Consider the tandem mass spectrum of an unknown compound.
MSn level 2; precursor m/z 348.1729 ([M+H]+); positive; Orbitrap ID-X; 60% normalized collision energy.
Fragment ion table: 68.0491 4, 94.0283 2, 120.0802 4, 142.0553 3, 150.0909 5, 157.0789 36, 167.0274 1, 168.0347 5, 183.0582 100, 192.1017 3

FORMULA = C18H25N3O2S
SMILES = CC(C)(C)c1csc(NC(=O)CC2(n3cccc3)CCOCC2)n1
